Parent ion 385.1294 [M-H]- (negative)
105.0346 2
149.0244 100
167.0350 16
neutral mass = 386.1366
candidate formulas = C17H18F4N4O2 (+0.2 ppm), C21H22O7 (+0.3 ppm), C13H26N2O9S (+2.0 ppm), C16H31ClO4S2 (+3.7 ppm), C11H24Cl2N8O3 (+4.8 ppm); 64 CHNOPSFCl formulas within 5 ppm
formula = C21H22O7
np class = Polyketides; Chromanes
groups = ester, ketone, phenol, alcohol, benzene ring
smiles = c1(C)cc(O)cc(O)c1C(=O)OC1C2COC(C=CC)=CC2=CC(=O)C1(C)O
instrument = Orbitrap ID-X
collision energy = 20% (normalized)
